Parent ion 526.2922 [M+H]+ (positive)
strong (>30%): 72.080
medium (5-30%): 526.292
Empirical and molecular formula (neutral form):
C30H35N7O2
Key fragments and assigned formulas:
72.080 C4H10N+
Annotated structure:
C=CC(=O)Nc1cc(Nc2nccc(-c3cn(C4CC4)c4ccccc34)n2)c(OC)cc1N(C)CCN(C)C
Which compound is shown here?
Almonertinib
MS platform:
Orbitrap ID-X
Energy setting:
NCE 20
